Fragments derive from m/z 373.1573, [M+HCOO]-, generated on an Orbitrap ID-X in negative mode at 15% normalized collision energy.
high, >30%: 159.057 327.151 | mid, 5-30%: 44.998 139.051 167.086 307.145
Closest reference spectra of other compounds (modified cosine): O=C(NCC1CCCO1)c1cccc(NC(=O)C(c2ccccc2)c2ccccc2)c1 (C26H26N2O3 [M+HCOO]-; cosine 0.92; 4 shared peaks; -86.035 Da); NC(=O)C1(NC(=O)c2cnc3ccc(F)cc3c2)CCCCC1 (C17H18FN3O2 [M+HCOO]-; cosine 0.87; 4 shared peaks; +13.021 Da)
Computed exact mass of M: 328.1587
Which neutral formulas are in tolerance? C21H25ClO (-0.9 ppm), C13H29ClN2O3S (+1.1 ppm), C19H21FN2O2 (+1.2 ppm); 21 CHNOPSFCl formulas within 5 ppm
Top-ranked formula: C19H21FN2O2
In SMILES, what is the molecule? CC(NC(=O)C(c1ccccc1)c1ccccc1)C(=O)NCCF
